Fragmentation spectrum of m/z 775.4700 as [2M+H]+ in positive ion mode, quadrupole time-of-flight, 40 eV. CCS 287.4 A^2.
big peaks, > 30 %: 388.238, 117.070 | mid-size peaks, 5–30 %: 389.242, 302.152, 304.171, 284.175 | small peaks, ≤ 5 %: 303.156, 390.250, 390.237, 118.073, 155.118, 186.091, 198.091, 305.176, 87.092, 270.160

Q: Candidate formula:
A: C25H29N3O
Q: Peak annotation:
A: 388.238 C25H30N3O+, 284.175 C17H22N3O+, 117.070 C9H9+
Q: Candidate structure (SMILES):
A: O=C(CCCc1c[nH]c2ccccc12)N1CCN(CC=Cc2ccccc2)CC1
Q: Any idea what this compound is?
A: 4-(1H-indol-3-yl)-1-[4-(3-phenylprop-2-en-1-yl)piperazin-1-yl]butan-1-one
